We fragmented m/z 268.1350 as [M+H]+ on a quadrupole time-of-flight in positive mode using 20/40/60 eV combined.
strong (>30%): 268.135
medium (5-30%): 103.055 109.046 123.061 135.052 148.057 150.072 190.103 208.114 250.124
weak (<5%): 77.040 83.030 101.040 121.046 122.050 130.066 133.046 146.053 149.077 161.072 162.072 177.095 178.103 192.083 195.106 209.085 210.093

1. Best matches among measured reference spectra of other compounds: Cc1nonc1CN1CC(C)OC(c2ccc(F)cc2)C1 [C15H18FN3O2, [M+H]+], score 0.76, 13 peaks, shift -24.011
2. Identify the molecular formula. C14H18FNO3
3. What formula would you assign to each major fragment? 250.124 C14H17FNO2+; 208.114 C12H15FNO+; 190.103 C12H13FN+; 150.072 C9H9FN+; 148.057 C9H7FN+; 133.046 C9H6F+; 123.061 C8H8F+; 109.046 C7H6F+
4. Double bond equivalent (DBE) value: 6
5. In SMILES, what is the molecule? CC1CN(CCC(=O)O)CC(c2ccc(F)cc2)O1
